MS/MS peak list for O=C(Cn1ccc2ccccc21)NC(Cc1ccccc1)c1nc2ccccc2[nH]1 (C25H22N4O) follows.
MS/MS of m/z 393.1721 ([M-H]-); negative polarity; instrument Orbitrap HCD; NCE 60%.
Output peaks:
**S (over 30%)** 117.045, 144.055, 219.091
**M (5 to 30%)** 41.998, 236.117
**W (up to 5%)** 91.054, 116.049, 217.075
